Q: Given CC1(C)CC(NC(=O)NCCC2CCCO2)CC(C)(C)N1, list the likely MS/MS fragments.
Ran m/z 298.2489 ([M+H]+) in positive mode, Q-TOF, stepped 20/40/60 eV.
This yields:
79.0542 3
81.0698 10
84.0809 20
97.0653 5
110.0604 6
116.1074 21
123.1173 10
140.1433 3
157.1705 4
159.1133 2
183.1500 100
225.1595 2
298.2498 64
CCS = 174.5
